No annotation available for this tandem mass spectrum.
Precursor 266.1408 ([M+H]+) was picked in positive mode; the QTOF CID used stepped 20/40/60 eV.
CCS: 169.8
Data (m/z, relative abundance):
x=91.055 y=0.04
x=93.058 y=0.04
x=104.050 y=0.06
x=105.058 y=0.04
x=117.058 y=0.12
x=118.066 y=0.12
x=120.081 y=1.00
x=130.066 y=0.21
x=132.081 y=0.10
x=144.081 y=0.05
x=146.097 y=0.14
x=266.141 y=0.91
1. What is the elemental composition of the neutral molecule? C15H15N5
2. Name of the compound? 6-[3-(pyridin-4-yl)piperidin-1-yl]pyrimidine-4-carbonitrile
3. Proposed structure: N#Cc1cc(N2CCCC(c3ccncc3)C2)ncn1
